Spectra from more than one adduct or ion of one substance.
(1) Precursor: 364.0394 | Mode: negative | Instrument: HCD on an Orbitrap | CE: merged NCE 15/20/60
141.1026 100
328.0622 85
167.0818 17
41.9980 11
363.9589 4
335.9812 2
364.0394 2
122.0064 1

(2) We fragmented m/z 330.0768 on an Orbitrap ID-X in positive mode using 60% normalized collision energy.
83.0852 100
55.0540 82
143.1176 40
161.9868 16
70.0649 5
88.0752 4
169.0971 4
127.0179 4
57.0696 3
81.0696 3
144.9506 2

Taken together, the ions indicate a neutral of 329.0700 from 364.0394 as [M+Cl]-; 329.0695 from 330.0768 as [M+H]+.
{"formula": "C14H17Cl2N3O2", "fragments": "from the [M+Cl]- precursor, 328.0622 C14H16Cl2N3O2-; 167.0818 C8H11N2O2-; 141.1026 C7H13N2O-; 41.9980 CNO-", "smiles": "O=C(NNC(=O)C1CCCCC1)Nc1ccc(Cl)c(Cl)c1"}
